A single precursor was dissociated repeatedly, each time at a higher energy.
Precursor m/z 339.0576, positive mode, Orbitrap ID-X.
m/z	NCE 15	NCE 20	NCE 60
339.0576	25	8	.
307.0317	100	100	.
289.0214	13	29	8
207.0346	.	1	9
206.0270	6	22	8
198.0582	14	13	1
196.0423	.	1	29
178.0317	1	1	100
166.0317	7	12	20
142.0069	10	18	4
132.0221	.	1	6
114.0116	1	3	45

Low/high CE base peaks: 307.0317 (C12H11N4O2S2+) / 178.0317 (C9H8NOS+).
adduct	[M+H]+
fragments	307.0317 C12H11N4O2S2+, 289.0214 C12H9N4OS2+, 206.0270 C10H8NO2S+, 198.0582 C9H12NO2S+, 196.0423 C9H10NO2S+, 178.0317 C9H8NOS+, 166.0317 C8H8NOS+, 142.0069 C4H4N3OS+
formula	C13H14N4O3S2
smiles	COC(=O)c1c(NC(=O)CSc2ncn[nH]2)sc2c1CCC2
name	methyl 2-{[(1H-1,2,4-triazol-3-ylsulfanyl)acetyl]amino}-5,6-dihydro-4H-cyclopenta[b]thiophene-3-carboxylate
